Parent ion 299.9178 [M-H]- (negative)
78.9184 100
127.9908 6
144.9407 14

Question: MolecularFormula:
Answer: C9H5BrClN3O2
Question: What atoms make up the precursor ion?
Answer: C9H4BrClN3O2-
Question: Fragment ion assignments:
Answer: 144.9407 C3H2BrN2-, 78.9184 Br-
Question: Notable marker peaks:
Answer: 78.9184 = bromide
Question: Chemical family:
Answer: Pyridines and derivatives / Pyrazolylpyridines
Question: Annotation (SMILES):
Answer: O=C(O)c1cc(Br)nn1-c1ncccc1Cl
Question: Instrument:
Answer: Orbitrap ID-X, MSn scans merged into one pseudo-MS2
Question: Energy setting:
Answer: NCE 15/20/40/60 merged
